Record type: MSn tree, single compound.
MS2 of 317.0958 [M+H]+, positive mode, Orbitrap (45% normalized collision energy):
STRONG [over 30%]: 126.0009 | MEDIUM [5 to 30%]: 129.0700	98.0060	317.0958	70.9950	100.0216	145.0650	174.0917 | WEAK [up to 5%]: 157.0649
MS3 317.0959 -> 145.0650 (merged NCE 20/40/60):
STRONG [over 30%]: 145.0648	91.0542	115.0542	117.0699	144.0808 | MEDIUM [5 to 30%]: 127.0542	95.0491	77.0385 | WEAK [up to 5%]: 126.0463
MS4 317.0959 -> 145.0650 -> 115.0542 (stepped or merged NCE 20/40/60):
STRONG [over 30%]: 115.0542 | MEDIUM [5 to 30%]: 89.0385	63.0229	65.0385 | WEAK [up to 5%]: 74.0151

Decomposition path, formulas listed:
C16H17N2O3S+ -(C6H8N2O2S)-> C10H9O+ -(CH2O)-> C9H7+
formula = C16H16N2O3S
name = (3S,4R)-1-(4-methyl-1,3-thiazole-5-carbonyl)-4-phenylpyrrolidine-3-carboxylic acid
smiles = c1cccc(C2CN(C(=O)c3scnc3C)CC2C(=O)O)c1
